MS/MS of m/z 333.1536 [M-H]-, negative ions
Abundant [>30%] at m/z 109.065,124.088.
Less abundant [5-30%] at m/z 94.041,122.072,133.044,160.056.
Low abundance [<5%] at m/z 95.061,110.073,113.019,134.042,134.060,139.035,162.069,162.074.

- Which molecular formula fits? C17H20F2N4O
- Top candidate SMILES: CCc1cc(NC(=O)N2CCC(c3c(F)cccc3F)C2)n(C)n1
- Instrument: Bruker timsTOF Pro 2
- Energy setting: 60 eV
- CCS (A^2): 187.8
